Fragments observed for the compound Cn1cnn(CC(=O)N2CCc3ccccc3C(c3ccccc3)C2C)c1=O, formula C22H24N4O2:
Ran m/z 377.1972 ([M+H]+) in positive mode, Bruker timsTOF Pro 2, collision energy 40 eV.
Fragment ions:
1) 91.055 56 C7H7+
2) 105.071 29 C8H9+
3) 112.051 100 C4H6N3O+
4) 117.071 7 C9H9+
5) 128.063 13 C10H8+
6) 143.086 34 C11H11+
7) 221.133 8 C17H17+
